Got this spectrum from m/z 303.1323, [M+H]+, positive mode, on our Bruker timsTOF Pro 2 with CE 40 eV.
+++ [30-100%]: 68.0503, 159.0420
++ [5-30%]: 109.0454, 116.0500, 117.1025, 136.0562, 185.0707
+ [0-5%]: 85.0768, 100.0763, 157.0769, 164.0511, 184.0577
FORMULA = C14H17F3N2O2
FRAGMENTS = 164.0511 C9H7FNO+; 159.0420 C8H6F3+; 117.1025 C5H13N2O+; 116.0500 C8H6N+; 100.0763 C5H10NO+; 85.0768 C4H9N2+; 68.0503 C4H6N+
SMILES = COC1CNCC1NC(=O)Cc1ccccc1C(F)(F)F
